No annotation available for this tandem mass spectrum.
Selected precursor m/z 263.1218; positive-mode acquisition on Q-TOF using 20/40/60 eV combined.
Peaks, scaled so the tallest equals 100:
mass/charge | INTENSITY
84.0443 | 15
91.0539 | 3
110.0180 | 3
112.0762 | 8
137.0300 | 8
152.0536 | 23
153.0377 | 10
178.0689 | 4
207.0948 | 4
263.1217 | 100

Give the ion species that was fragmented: [M+H-H2O]+
State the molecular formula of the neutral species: C14H20N2O2S
Unsaturation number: 6
Identify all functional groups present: amide; lactam; thiophene
Give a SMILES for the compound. c1c(C(=O)NC2CCNC(=O)CC2)sc(CC)c1C
